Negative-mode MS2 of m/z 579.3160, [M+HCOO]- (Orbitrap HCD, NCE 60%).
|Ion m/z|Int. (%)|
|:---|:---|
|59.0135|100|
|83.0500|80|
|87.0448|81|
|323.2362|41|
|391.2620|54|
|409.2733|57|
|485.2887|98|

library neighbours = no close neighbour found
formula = C30H46O8
fragments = 485.2887 C29H41O6-, 409.2733 C27H37O3-, 391.2620 C27H35O2-, 323.2362 C23H31O-, 87.0448 C4H7O2-, 83.0500 C5H7O-, 59.0135 C2H3O2-
rdbe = 8
class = Prenol lipids / Sesterterpenoids
smiles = CC1(CO)CC(O)C2(C(=O)O)CCC34CC3(C=CC3C5(C)C(O)C(O)C(O)C(C)(CO)C5CCC34C)C2C1
